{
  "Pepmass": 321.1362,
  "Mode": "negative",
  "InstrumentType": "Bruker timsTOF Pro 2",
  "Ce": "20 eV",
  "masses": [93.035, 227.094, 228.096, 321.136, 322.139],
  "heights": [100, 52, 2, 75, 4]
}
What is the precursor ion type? [M-H]-
Deduce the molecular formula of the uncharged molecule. C18H18N4O2
Which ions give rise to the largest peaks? 227.094 C12H11N4O-; 93.035 C6H5O-
RDBE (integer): 12
Annotation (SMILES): O=C(c1cccc2nn[nH]c12)N1CCCC1COc1ccccc1
